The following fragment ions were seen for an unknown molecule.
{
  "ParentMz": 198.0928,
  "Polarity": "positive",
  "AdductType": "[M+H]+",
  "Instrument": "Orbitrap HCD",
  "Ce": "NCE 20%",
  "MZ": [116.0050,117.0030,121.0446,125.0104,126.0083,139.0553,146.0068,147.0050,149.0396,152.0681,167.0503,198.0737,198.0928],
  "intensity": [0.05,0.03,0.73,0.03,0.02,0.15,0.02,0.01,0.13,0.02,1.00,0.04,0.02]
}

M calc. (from [M+H]+): 198.0928 - 1.0073 = 197.0855 Da
Within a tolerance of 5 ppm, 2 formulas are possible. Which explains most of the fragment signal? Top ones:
C10H12FNO2 +1.6 ppm, 86%
C7H13F2NO3 -4.2 ppm, 0%
Discriminating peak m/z 167.0503: C10H12FNO2 explains as C9H8FO2+; C7H13F2NO3 has no candidate.
Looks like C10H12FNO2 is the answer: fragments fit, +1.6 ppm, RDBE 5.
Fragment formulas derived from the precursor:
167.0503 C9H8FO2+, loss of methylamine (CH5N)
149.0396 C9H6FO+, loss of CH7NO
139.0553 C8H8FO+, loss of C2H5NO
121.0446 C8H6F+, loss of C2H7NO2
116.0050 C8HF+, loss of C2H12NO2
Cleaved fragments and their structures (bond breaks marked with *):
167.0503 *C(C)(C(=O)O)c1ccc(F)cc1
149.0396 *C(=O)C(*)(C)c1ccc(F)cc1
121.0446 *C(*)(C)c1ccc(F)cc1
Output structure CNC(C)(C(=O)O)c1ccc(F)cc1, formula C10H12FNO2.
